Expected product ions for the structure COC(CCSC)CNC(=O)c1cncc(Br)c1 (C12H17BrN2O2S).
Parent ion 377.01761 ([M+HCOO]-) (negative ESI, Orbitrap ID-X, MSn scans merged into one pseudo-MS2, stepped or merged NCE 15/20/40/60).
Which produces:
78.91863 100 Br-
331.01201 58 C12H16BrN2O2S-
283.00874 30 C11H12BrN2O2-
46.99586 21 CH3S-
155.94543 18 C5H3BrN-
44.99768 8
250.98251 2 C10H8BrN2O-
